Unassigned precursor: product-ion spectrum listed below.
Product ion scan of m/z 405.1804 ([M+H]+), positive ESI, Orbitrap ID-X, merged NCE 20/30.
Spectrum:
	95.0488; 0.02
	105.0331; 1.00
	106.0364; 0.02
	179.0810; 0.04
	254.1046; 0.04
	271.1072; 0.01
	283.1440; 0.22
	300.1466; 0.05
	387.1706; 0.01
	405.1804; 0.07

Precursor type [M+H]+; M(neutral) = 405.1804 - 1.0073 = 404.1731 Da.
The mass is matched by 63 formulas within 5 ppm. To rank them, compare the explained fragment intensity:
C14H22F2N8O4 -0.2 ppm, 99%
C24H24N2O4 -1.2 ppm, 99%
C17H24N8O2S -2.9 ppm, 99%
C19H25ClN6O2 +0.9 ppm, 98%
Result: C24H24N2O4 (-1.2 ppm, RDBE 14). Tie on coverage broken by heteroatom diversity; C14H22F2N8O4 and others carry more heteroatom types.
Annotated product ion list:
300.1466 C17H20N2O3+, loss of C7H5O
283.1440 C17H19N2O2+, loss of C7H6O2
254.1046 C15H14N2O2+, loss of C9H11O2
105.0331 C7H5O+, loss of C17H20N2O3; benzoyl
Spectrum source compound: CCOc1cc(NC(=O)c2ccccc2)c(OCC)cc1NC(=O)c1ccccc1, C24H24N2O4.
